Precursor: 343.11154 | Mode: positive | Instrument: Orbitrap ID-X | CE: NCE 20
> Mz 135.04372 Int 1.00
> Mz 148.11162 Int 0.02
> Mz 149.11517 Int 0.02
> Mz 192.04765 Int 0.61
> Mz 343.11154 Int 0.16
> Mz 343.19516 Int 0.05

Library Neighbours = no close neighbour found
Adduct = [M+H]+
Formula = C18H18N2O3S
Diagnostic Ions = 135.04372 = methylenedioxybenzyl or methoxybenzoyl
Smiles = CC(C)n1cc2cc(C(=O)NCc3ccc4c(c3)OCO4)sc2c1
Name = N-[(2H-1,3-BENZODIOXOL-5-YL)METHYL]-5-(PROPAN-2-YL)-5H-THIENO[2,3-C]PYRROLE-2-CARBOXAMIDE
